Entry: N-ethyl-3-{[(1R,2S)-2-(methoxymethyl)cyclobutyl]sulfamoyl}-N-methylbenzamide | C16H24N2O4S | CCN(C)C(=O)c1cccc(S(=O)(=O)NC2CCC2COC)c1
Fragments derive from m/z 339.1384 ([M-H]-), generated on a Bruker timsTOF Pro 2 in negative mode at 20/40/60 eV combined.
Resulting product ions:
ProductMz,RA,annotation
162.0927,0.257,C10H12NO-
176.1073,0.027,
216.1393,0.024,
226.0548,0.415,C10H12NO3S-
241.0657,0.030,C10H13N2O3S-
267.0812,0.249,C12H15N2O3S-
307.1127,0.710,C15H19N2O3S-
339.1387,1.000,C16H23N2O4S-
CCS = 183.0
